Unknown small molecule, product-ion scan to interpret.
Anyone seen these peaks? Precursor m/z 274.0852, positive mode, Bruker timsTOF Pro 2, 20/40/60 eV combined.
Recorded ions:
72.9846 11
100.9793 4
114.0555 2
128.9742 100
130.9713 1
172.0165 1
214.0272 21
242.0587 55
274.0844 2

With [M+H]+ as the ion type, we get M = 274.0852 - 1.0073 = 273.0779.
Candidates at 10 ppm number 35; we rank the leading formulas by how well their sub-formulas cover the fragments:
C12H16ClNO4 +4.2 ppm, 99%
C11H16NO5P +4.8 ppm, 94%
C9H18F2NO2PS +5.6 ppm, 94%
C10H18ClF2NOS +5.0 ppm, 45%
C7H13F2N3O6 +2.5 ppm, 40%
Top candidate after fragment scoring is C12H16ClNO4 at +4.2 ppm with RDBE 5.
Here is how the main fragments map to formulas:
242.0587 C11H13ClNO3+, loss of methanol (CH4O)
214.0272 C9H9ClNO3+, loss of C3H8O
128.9742 C5H2ClO2+, loss of C7H15NO2
100.9793 C4H2ClO+, loss of C8H15NO3
72.9846 C3H2Cl+, loss of C9H15NO4
Pretty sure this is COCCC1COCCN1C(=O)c1ccc(Cl)o1 - formula checks out as C12H16ClNO4.
